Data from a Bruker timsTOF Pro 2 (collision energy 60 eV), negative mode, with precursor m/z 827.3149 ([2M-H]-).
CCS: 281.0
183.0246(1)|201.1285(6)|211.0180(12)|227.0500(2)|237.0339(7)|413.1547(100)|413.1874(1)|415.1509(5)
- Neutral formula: C22H26N2O4S
- Structure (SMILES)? CC(C)c1ccc2c(c1)C1(CCO2)CC1C(=O)NCc1ccc(S(N)(=O)=O)cc1
